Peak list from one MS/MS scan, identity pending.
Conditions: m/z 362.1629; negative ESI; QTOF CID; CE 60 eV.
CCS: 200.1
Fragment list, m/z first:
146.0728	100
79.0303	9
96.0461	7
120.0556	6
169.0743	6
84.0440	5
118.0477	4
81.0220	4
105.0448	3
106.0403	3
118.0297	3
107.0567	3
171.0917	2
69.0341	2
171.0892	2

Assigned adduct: [M-H]-. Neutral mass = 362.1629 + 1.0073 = 363.1702 Da.
Searched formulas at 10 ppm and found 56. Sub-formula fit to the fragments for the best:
C17H22FN5O3 -1.4 ppm, 100%
C20H21N5O2 +1.8 ppm, 100%
C12H25N7O4S +3.6 ppm, 99%
C17H25N5O2S -7.5 ppm, 100%
Tie-break: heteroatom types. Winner C20H21N5O2 (+1.8 ppm, RDBE 13); runner-up C17H22FN5O3 needs more element kinds.
Explaining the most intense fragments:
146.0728 C8H8N3-, loss of C12H12N2O2
96.0461 C5H6NO-, loss of C15H14N4O
84.0440 C4H6NO-, loss of C16H14N4O
Structure: Cc1nn(C)c2ncc(C(=O)Nc3cccc(CN4CCCC4=O)c3)cc12 (C20H21N5O2).
